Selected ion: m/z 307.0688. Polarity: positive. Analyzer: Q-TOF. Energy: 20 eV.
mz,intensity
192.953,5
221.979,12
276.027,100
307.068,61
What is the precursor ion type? [M+H]+. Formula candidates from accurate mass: C12H16ClFN2O2S (+3.3 ppm), C8H20FN2O3PS2 (-7.1 ppm), C9H11F5N2O4 (-7.8 ppm), C13H17ClFO3P (+8.9 ppm); 77 CHNOPSFCl formulas within 10 ppm. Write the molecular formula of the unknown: C12H16ClFN2O2S. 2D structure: CNC1CCCN(S(=O)(=O)c2cccc(Cl)c2F)C1. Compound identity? 1-(3-chloro-2-fluorobenzenesulfonyl)-N-methylpiperidin-3-amine.
